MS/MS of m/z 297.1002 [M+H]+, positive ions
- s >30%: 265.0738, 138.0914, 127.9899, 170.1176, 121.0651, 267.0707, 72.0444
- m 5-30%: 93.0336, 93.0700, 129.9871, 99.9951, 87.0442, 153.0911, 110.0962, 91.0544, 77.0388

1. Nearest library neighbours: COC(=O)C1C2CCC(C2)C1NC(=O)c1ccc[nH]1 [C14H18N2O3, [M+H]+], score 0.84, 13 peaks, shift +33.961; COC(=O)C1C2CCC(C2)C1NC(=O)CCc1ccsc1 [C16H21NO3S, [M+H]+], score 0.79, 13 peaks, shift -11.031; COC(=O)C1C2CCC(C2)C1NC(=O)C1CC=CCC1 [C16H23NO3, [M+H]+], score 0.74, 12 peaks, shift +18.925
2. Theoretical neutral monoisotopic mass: 296.0928
3. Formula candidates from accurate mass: C14H17ClN2O3 (+0.5 ppm), C13H9FN8 (-1.7 ppm), C13H14F2N4S (+7.4 ppm); 39 CHNOPSFCl formulas within 10 ppm
4. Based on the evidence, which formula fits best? C14H17ClN2O3
5. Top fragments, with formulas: 265.0738 C13H14ClN2O2+; 138.0914 C8H12NO+; 127.9899 C5H3ClNO+
6. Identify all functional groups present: ester; amide; methoxy; aryl chloride
7. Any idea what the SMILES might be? COC(=O)C1C2CCC(C2)C1NC(=O)c1cc(Cl)c[nH]1
8. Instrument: Bruker timsTOF Pro 2
9. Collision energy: stepped 20/40/60 eV
10. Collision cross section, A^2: 167.6
